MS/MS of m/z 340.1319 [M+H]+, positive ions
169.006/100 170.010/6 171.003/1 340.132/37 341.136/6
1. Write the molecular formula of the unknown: C17H22ClNO4
2. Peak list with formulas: 169.006 C8H6ClO2+
3. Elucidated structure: C1CN(C(=O)c2ccc(Cl)cc2OC)CCC1CC(=O)OCC
4. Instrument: Bruker timsTOF Pro 2
5. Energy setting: 20 eV
6. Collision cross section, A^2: 184.0
